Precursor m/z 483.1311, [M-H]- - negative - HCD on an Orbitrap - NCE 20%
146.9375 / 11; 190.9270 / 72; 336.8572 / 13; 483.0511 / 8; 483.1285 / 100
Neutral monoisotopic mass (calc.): 484.1381. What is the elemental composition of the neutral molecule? C24H22F2N4O3S. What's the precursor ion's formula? C24H21F2N4O3S-.
